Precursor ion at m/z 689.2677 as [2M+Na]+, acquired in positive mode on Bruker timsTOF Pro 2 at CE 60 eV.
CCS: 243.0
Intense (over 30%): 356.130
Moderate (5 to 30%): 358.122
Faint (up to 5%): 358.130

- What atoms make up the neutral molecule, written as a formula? C18H23NO3S
- Main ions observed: 356.130 C18H23NNaO3S+
